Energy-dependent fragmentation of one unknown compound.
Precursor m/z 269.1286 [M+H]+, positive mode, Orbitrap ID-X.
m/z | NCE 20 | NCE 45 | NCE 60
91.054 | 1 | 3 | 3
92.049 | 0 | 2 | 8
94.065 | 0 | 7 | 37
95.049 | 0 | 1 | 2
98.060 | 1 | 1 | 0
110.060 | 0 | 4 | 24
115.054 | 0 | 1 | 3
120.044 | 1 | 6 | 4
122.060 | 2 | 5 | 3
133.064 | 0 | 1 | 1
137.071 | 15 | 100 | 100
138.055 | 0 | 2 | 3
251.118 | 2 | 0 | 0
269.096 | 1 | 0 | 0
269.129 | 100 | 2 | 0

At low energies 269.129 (C16H17N2O2+) dominates the spectrum; 137.071 (C7H9N2O+) does so at high energies.
Question: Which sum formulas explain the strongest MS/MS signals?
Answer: 137.071 C7H9N2O+, 94.065 C6H8N+
Question: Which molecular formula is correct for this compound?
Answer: C16H16N2O2
Question: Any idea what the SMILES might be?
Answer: Cc1ccc(C(=O)NC2c3ccccc3CC2O)cn1
